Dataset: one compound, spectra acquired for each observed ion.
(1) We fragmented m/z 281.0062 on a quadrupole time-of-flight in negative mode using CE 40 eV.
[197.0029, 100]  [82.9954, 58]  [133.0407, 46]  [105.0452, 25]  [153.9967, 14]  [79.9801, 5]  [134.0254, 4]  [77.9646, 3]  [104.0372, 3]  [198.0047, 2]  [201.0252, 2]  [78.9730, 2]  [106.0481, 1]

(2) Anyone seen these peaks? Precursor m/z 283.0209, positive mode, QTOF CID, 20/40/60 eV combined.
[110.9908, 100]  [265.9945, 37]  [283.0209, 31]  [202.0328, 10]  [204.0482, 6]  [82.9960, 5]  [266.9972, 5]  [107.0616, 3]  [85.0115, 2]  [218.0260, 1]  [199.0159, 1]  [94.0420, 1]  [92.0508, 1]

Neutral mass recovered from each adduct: 282.0135 from 281.0062 as [M-H]-, 282.0136 from 283.0209 as [M+H]+.
Chemical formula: C11H10N2O3S2. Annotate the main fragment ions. from the [M+H]+ precursor, 265.9945 C11H8NO3S2+; 204.0482 C11H10NOS+; 202.0328 C11H8NOS+; 110.9908 C5H3OS+; 82.9960 C4H3S+. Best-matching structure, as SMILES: NS(=O)(=O)c1ccc(NC(=O)c2cccs2)cc1.
